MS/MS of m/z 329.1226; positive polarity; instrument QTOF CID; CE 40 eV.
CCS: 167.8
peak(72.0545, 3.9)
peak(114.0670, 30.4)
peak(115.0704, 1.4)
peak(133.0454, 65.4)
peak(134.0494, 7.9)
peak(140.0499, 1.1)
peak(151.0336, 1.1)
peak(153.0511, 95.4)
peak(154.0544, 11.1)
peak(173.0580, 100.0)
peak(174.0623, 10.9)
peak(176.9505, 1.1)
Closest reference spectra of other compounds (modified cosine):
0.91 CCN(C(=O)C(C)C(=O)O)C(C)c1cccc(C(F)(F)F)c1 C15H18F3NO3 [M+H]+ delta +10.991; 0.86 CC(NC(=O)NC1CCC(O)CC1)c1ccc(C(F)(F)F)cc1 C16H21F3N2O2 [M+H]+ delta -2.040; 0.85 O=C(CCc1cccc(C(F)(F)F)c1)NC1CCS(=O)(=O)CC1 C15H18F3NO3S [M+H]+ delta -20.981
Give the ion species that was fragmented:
[M+H]+
Neutral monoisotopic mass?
328.1147
Possible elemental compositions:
C14H15F3N4O2 (+1.9 ppm), C9H13F5N8 (-9.2 ppm), C12H14F6N4 (+9.3 ppm); 60 CHNOPSFCl formulas within 10 ppm
From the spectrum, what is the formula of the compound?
C14H15F3N4O2
What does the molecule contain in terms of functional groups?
urea; benzene ring; trifluoromethyl
What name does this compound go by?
3-[(5-methyl-1,2,4-oxadiazol-3-yl)methyl]-1-{[2-(2,2,2-trifluoroethyl)phenyl]methyl}urea
Structure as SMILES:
Cc1nc(CNC(=O)NCc2ccccc2CC(F)(F)F)no1
